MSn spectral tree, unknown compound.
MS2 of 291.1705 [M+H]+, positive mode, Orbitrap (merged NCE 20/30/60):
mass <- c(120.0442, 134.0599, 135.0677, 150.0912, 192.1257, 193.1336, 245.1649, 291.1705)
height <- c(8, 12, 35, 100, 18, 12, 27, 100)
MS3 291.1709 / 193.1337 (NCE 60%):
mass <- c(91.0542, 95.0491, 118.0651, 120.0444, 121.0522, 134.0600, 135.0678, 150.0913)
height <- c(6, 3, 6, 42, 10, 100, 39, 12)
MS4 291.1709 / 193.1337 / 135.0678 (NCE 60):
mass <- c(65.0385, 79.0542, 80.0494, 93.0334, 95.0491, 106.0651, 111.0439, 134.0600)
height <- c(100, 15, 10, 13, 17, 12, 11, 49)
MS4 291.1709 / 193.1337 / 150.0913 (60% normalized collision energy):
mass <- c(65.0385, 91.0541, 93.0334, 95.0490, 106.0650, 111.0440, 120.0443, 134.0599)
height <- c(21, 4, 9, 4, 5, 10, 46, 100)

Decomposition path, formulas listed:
C16H23N2O3+, minus C5H6O2 gives C11H17N2O+, minus C3H8N gives C8H9NO+
C16H23N2O3+, minus C5H6O2 gives C11H17N2O+, minus C2H5N gives C9H12NO+
Elemental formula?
C16H22N2O3
Enter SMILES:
COc1ccccc1N1CCN(C(C(=O)O)C2CC2)CC1
